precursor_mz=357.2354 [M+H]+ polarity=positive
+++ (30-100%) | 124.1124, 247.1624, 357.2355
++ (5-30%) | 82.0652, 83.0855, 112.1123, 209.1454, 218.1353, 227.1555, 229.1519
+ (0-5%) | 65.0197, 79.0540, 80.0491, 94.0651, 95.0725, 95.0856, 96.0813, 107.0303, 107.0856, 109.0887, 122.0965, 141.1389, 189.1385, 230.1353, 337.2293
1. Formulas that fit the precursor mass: C19H30F2N2O2 (+1.7 ppm), C24H33Cl (+2.9 ppm), C22H29FN2O (+4.9 ppm), C10H32N10S2 (+8.0 ppm); 29 CHNOPSFCl formulas within 10 ppm
2. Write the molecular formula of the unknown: C19H30F2N2O2
3. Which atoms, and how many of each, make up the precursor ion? C19H31F2N2O2+
4. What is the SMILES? CC(C(=O)N1CCC(C2(NC(=O)CC(C)(F)F)CC2)CC1)C1CCC1
5. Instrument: Bruker timsTOF Pro 2
6. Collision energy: 20/40/60 eV combined
7. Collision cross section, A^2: 184.0
